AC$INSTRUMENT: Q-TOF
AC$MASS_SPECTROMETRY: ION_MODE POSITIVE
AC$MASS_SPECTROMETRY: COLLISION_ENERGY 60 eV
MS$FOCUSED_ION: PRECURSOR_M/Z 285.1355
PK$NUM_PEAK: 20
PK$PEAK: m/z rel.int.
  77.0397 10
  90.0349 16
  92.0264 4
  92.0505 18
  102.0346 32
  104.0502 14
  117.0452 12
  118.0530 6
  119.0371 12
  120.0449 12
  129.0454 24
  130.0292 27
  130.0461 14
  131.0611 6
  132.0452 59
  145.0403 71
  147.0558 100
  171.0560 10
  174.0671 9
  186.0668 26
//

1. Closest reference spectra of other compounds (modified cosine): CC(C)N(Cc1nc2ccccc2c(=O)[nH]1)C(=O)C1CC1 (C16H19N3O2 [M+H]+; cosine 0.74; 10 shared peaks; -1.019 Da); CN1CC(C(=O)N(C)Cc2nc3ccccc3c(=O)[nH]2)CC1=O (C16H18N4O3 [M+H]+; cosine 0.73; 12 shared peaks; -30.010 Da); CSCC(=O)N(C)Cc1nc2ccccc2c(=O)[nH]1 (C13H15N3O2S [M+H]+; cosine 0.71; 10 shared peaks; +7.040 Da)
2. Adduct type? [M+H]+
3. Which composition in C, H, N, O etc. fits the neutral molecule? C15H16N4O2
4. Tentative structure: CCCCc1nc(Cn2cnc3ccccc3c2=O)no1
